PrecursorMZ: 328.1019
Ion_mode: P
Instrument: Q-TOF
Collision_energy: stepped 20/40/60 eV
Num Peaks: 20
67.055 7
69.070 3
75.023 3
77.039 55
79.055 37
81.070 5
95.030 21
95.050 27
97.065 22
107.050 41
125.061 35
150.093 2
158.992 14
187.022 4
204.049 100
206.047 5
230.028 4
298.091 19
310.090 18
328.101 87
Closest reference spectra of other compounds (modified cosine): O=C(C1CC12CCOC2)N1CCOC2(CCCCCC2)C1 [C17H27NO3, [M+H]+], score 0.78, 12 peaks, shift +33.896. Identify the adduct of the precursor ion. [M+H]+. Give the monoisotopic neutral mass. 327.0941. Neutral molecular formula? C15H18FNO4S. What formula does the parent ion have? C15H19FNO4S+. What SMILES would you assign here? O=C(NCCS(=O)(=O)c1ccc(F)cc1)C1CC12CCOC2.
